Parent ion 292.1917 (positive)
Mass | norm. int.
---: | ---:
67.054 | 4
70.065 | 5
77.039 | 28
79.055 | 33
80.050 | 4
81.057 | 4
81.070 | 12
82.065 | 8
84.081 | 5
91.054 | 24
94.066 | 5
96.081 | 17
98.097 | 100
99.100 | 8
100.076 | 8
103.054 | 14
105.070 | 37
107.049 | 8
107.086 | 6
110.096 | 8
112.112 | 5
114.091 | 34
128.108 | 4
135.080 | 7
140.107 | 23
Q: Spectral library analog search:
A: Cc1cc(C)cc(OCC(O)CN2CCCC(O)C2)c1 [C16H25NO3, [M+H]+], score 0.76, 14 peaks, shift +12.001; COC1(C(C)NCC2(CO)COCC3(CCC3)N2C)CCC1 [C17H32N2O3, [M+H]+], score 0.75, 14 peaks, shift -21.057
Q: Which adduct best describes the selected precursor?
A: [M+H]+
Q: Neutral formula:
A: C17H25NO3
Q: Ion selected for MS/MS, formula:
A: C17H26NO3+
Q: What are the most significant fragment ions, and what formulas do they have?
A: 140.107 C8H14NO+; 114.091 C6H12NO+; 105.070 C8H9+; 98.097 C6H12N+; 96.081 C6H10N+; 91.054 C7H7+; 79.055 C6H7+; 77.039 C6H5+
Q: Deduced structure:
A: Cc1ccc(OCC(=O)N2CC(C)CC(CO)C2)cc1C
Q: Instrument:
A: Bruker timsTOF Pro 2
Q: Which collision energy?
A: 60 eV
Q: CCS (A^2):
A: 175.7
